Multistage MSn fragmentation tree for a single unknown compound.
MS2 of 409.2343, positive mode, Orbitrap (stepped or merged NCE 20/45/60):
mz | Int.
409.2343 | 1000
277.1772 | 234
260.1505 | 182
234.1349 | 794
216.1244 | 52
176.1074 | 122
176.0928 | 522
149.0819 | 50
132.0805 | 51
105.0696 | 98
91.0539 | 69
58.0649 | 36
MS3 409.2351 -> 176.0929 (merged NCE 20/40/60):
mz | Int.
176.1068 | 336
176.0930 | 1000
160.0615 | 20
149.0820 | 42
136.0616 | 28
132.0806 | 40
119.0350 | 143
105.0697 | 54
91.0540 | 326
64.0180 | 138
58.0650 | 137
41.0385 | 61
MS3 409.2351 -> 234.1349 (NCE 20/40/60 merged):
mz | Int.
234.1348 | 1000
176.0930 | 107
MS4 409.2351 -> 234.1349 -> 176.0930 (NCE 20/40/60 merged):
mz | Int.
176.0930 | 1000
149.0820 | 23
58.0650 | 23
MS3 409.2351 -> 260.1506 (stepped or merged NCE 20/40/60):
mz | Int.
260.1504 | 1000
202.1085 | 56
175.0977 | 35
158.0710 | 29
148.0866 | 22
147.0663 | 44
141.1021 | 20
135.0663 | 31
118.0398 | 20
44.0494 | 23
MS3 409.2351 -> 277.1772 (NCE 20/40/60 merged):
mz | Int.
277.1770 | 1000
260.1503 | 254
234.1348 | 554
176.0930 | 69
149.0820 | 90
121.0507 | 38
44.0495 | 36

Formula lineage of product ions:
C22H29N6O2+ -(C14H19NO2)-> C8H10N5+
C22H29N6O2+ -(C11H13NO)-> C11H16N5O+ -(C3H6O)-> C8H10N5+
C22H29N6O2+ -(C9H11NO)-> C13H18N5O+
C22H29N6O2+ -(C9H8O)-> C13H21N6O+
Which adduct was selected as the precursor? [M+H]+. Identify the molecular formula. C22H28N6O2. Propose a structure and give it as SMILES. CC1CN(c2ncnc3c2cnn3CCNC(=O)CCc2ccccc2)CC(C)O1.
